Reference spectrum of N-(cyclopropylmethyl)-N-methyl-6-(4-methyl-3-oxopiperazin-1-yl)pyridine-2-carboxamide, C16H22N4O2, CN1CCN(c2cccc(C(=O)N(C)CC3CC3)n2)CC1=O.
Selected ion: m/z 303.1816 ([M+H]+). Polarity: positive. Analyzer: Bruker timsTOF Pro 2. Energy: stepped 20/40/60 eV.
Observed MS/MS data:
160.088 [0.15] 162.103 [0.91] 178.098 [0.15] 190.098 [0.13] 221.140 [0.11]
231.125 [0.30] 249.135 [1.00] 303.182 [0.20]
